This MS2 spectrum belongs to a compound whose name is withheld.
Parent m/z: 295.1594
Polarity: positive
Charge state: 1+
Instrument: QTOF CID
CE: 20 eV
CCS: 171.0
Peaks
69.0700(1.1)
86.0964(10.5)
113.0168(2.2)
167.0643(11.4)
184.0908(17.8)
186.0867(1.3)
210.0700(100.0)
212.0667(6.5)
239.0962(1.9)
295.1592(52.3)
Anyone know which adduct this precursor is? [M+H]+
Assigned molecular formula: C14H22N4OS
Connectivity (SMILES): C1CC(NC(=O)NC2CC2(C)C)CCN1c1nccs1
Substance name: 3-[(1S)-2,2-dimethylcyclopropyl]-1-[1-(1,3-thiazol-2-yl)piperidin-4-yl]urea
